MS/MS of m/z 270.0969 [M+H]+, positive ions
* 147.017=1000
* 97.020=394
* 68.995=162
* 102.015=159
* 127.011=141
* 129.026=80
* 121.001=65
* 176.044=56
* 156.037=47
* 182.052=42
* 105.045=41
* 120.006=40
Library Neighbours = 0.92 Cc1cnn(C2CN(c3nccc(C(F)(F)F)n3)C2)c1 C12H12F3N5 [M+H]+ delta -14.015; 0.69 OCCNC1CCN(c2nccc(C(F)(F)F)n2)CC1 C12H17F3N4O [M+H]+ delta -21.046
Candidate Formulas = C11H10F3N5 (+2.9 ppm), C10H15ClF3N3 (-3.9 ppm), C13H16FNO2S (+3.9 ppm), C13H19NOS2 (-4.4 ppm), C6H13F2N7OS (+9.6 ppm); 20 CHNOPSFCl formulas within 10 ppm
Formula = C11H10F3N5
Smiles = FC(F)(F)c1ccnc(N2CC(n3cccn3)C2)n1
Name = 2-[3-(1H-pyrazol-1-yl)azetidin-1-yl]-4-(trifluoromethyl)pyrimidine
Instrument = Bruker timsTOF Pro 2
Collision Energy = 60 eV
Ccs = 155.4
